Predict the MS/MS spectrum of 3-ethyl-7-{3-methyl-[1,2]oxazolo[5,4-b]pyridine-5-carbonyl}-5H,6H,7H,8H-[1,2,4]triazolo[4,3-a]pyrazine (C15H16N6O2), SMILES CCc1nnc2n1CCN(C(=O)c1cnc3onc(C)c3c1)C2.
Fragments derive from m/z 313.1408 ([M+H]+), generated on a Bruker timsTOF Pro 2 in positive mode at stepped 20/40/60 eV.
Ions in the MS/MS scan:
Weak (0-5%): 78.0348 92.0140 105.0456 [C6H5N2+] 106.0316 120.0087 134.0243. Medium (5-30%): 133.0405 [C7H5N2O+]. Strong (30-100%): 161.0358 [C8H5N2O2+] 313.1416 [C15H17N6O2+].
